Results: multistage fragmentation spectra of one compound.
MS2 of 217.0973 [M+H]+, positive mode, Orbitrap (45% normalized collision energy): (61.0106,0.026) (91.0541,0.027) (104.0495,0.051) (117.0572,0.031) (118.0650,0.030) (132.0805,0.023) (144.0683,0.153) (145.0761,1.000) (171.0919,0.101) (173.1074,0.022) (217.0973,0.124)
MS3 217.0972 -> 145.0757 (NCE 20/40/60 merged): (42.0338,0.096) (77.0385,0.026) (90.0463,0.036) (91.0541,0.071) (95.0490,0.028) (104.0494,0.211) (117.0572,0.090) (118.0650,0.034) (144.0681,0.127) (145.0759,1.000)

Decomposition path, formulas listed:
C12H13N2O2+ -(C3H4O2)-> C9H9N2+
{"formula": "C12H12N2O2", "smiles": "CC(C(=O)O)n1ccnc1-c1ccccc1", "name": "2-(2-phenyl-1H-imidazol-1-yl)propanoic acid"}
